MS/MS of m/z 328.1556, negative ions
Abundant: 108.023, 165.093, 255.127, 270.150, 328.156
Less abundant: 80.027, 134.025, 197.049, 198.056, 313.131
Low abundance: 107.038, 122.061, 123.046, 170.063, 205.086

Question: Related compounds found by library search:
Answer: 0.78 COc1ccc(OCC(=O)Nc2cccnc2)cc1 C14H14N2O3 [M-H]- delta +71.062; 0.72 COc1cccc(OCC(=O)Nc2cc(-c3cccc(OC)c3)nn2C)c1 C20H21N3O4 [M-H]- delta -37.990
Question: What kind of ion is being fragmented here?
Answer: [M-H]-
Question: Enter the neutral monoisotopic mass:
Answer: 329.1627
Question: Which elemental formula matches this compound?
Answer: C19H23NO4
Question: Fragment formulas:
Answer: 313.131 C18H19NO4-; 270.150 C17H20NO2-; 255.127 C16H17NO2-; 205.086 C12H13O3-; 165.093 C10H13O2-; 134.025 C7H4NO2-; 108.023 C6H4O2-; 80.027 C5H4O-
Question: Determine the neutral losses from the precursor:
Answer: CH3 (a methyl radical) to 313.131
Question: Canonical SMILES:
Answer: COc1ccc(NC(=O)COc2cccc(OCC(C)C)c2)cc1
Question: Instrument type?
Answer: Bruker timsTOF Pro 2
Question: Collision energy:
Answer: stepped 20/40/60 eV
Question: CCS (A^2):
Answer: 180.8
